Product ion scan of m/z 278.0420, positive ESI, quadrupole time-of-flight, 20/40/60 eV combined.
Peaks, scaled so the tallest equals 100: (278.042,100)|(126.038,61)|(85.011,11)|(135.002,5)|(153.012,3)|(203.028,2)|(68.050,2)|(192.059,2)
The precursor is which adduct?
[M+H]+
Which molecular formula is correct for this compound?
C12H11N3OS2
Proposed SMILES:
Cc1nc(C)c(Cn2cnc3sccc3c2=O)s1
So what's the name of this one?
3-[(2,4-dimethyl-1,3-thiazol-5-yl)methyl]-3H,4H-thieno[2,3-d]pyrimidin-4-one
